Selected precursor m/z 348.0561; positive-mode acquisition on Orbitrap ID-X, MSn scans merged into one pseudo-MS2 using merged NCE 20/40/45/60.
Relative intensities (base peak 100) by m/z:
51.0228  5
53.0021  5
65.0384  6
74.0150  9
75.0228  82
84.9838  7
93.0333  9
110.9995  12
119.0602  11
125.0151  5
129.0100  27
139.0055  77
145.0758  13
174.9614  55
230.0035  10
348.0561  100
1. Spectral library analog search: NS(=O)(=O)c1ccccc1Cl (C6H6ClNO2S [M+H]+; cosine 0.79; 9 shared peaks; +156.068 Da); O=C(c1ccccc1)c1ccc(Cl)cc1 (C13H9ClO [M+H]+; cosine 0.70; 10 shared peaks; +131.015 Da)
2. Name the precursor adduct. [M+H]+
3. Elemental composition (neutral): C16H14ClN3O2S
4. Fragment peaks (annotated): 174.9614 C6H4ClO2S+, 145.0758 C9H9N2+, 119.0602 C7H7N2+, 110.9995 C6H4Cl+, 75.0228 C6H3+
5. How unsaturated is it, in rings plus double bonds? 11
6. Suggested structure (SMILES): O=S(=O)(c1ccccc1Cl)N1CC(n2cnc3ccccc32)C1
